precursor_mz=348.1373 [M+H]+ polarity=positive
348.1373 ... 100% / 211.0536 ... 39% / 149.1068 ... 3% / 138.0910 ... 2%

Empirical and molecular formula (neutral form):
C17H21N3O3S
Determine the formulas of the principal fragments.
211.0536 C9H11N2O2S+, 149.1068 C9H13N2+
Report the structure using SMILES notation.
CC(=O)c1cccc(S(=O)(=O)N2CCCC(c3ccn(C)n3)C2)c1
Instrument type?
Orbitrap ID-X
Which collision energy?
NCE 20%
